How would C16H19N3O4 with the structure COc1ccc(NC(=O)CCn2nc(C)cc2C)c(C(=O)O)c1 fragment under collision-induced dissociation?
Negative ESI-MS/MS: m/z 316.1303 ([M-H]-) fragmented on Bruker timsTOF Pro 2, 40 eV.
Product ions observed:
m/z | rel_int | Annotation
95.062 | 0.47 | C5H7N2-
106.030 | 0.05 | C6H4NO-
107.038 | 0.18 | C6H5NO-
134.025 | 1.00 | C7H4NO2-
161.048 | 0.36 | C9H7NO2-
166.051 | 0.06 | C8H8NO3-
199.088 | 0.05 | 
257.117 | 0.10 | 
Collision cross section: 180.7
